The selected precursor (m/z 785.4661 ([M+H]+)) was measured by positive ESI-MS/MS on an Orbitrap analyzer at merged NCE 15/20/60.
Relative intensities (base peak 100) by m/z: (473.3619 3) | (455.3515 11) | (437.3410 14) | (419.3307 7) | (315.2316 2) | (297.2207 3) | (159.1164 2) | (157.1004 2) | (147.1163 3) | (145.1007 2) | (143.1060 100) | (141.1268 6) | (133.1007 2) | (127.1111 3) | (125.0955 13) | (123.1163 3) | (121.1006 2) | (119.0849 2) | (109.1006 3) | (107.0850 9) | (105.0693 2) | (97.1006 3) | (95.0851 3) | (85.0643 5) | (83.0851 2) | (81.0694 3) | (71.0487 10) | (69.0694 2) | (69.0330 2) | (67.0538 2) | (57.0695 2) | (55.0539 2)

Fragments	455.3515 C30H47O3+; 437.3410 C30H45O2+; 143.1060 C8H15O2+; 125.0955 C8H13O+; 71.0487 C4H7O+
Formula	C41H68O14
Rdbe	8
Smiles	CC(C)(O)C1CCC(C)(C2C(O)CC3(C)C4CC(OC5OC(CO)C(O)C(O)C5O)C5C(C)(C)C(OC6OCC(O)C(O)C6O)CCC56CC46CCC23C)O1
Name	Astragaloside IV
